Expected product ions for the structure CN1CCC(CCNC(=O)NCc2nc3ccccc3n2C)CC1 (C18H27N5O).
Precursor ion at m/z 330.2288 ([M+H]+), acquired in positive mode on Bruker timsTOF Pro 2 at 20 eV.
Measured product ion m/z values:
tall at m/z 162.103 / 188.082 / 330.230.
medium at m/z 143.155 / 145.076 / 169.134.
short at m/z 126.128.
